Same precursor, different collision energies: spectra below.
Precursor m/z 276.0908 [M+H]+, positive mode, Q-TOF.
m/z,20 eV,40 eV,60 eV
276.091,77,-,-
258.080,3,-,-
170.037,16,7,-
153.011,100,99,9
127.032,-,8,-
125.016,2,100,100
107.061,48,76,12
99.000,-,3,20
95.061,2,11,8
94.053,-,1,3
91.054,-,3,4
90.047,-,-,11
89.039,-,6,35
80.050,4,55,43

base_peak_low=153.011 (C8H6ClO+); base_peak_high=125.016 (C7H6Cl+)
{"formula": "C14H14ClN3O", "smiles": "c1nc2c([nH]1)CN(C(=O)c1cc(Cl)ccc1C)CC2"}
